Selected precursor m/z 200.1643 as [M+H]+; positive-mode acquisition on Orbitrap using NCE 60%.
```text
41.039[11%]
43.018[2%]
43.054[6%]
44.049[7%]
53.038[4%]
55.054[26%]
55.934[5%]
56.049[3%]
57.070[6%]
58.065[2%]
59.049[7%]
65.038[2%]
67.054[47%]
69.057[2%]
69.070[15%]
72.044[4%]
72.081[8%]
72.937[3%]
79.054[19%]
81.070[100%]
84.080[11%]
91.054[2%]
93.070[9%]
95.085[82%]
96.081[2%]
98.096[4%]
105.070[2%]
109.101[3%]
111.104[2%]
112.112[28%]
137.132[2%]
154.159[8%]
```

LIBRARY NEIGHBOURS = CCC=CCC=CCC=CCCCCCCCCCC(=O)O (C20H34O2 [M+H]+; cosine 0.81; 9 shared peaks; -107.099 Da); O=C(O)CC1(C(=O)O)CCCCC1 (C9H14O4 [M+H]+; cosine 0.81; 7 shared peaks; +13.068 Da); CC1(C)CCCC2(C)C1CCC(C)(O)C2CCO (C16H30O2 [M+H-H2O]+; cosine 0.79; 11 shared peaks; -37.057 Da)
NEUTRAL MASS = 199.1572
FORMULA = C11H21NO2
GROUPS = carboxylic acid, primary amine
SMILES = CC1CCC(C(C)C)C(N)(C(=O)O)C1
